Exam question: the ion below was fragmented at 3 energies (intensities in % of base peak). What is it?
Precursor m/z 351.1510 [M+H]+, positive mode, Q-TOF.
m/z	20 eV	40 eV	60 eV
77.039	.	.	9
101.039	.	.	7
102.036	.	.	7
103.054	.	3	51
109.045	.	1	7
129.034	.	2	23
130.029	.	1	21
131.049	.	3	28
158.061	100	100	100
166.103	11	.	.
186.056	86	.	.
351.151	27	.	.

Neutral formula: C21H19FN2O2
Q: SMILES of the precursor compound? C=C1c2ccccc2C(=O)N1CC(=O)N1CCCC1c1cccc(F)c1
Name: 2-{2-[2-(3-fluorophenyl)pyrrolidin-1-yl]-2-oxoethyl}-3-methylidene-2,3-dihydro-1H-isoindol-1-one
